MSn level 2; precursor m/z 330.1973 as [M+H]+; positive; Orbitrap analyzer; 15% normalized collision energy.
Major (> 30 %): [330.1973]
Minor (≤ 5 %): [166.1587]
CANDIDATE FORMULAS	C19H24FN3O (-1.0 ppm), C11H26ClF2N7 (-1.8 ppm), C16H25F2N3O2 (-4.4 ppm); 11 CHNOPSFCl formulas within 5 ppm
FORMULA	C19H24FN3O
PRECURSOR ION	C19H25FN3O+
SMILES	O=c1c2ccc(F)cc2ncn1CC1CCN(C2CCCC2)CC1
